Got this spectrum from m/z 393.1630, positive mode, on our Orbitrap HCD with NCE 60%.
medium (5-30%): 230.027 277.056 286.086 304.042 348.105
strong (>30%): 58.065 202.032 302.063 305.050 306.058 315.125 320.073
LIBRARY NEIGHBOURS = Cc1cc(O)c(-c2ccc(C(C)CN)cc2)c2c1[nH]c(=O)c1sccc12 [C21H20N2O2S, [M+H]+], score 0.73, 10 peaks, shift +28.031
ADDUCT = [M+H]+
NEUTRAL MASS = 392.1558
CANDIDATE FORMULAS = C23H24N2O2S (-0.3 ppm), C18H19F3N6O (-3.9 ppm), C12H26F2N4O6S (+4.1 ppm), C14H25ClN6O5 (-4.5 ppm); 63 CHNOPSFCl formulas within 5 ppm
FORMULA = C23H24N2O2S
SMILES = Cc1cc(O)c(-c2ccc(C(C)CN(C)C)cc2)c2c1[nH]c(=O)c1sccc12
